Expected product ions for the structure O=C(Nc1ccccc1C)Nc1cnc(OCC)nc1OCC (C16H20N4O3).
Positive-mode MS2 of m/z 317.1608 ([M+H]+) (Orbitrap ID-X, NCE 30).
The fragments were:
317.160; 35 / 289.130; 22 / 261.098; 6 / 243.088; 4 / 210.087; 43 / 182.056; 53 / 156.077; 47 / 154.025; 42 / 147.044; 3 / 129.070; 36 / 128.045; 100 / 108.081; 11
